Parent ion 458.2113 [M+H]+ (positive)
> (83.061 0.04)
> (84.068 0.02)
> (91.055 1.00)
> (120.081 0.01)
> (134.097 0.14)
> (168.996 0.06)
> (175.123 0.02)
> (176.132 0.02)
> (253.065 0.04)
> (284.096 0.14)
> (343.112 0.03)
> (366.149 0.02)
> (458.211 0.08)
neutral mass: 457.2035
formula: C24H31N3O4S
groups: amide; tertiary amine; sulfonamide; benzene ring; piperazine; morpholine
smiles: CC1CN(C(=O)c2cccc(S(=O)(=O)N3CCN(Cc4ccccc4)CC3)c2)CC(C)O1
instrument: Bruker timsTOF Pro 2
collision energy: 40 eV
ccs: 212.9
